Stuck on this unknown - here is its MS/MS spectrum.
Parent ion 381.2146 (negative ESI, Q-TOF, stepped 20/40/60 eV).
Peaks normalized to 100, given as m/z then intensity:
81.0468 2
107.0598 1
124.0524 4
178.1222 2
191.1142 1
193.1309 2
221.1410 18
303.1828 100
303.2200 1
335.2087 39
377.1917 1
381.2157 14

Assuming [M+HCOO]-, what neutral mass results? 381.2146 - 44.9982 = 336.2164 Da.
Mass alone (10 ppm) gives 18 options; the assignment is C17H28N4O3, error +0.8 ppm, RDBE 6.
Formulas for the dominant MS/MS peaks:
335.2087 C17H27N4O3-, loss of formic acid from the adduct (CH2O2)
303.1828 C16H23N4O2-, loss of C2H6O3
221.1410 C11H17N4O-, loss of C7H12O4
124.0524 C5H6N3O-, loss of C13H23NO4
So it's COC(C)(C)CC(=O)N1CCC(CNC(=O)c2cnn(C)c2)CC1, which fits C17H28N4O3.
